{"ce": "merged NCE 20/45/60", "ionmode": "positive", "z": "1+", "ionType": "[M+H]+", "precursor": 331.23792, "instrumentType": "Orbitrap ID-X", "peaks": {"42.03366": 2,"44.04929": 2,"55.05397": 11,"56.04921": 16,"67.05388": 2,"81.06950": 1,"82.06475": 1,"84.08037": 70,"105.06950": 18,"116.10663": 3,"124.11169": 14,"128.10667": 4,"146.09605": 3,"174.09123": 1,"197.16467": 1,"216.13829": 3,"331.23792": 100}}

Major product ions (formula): 124.11169 C8H14N+, 105.06950 C8H9+, 84.08037 C5H10N+, 56.04921 C3H6N+, 55.05397 C4H7+
Assign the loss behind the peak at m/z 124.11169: C12H17NO2
Which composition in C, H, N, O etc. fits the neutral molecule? C20H30N2O2
Rings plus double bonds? 7
Detected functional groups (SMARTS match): amide, methoxy, tertiary amine, benzene ring, piperidine
Molecule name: 1-{4-methoxy-[1,4'-bipiperidine]-1'-yl}-2-(3-methylphenyl)ethan-1-one
Propose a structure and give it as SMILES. COC1CCN(C2CCN(C(=O)Cc3cccc(C)c3)CC2)CC1
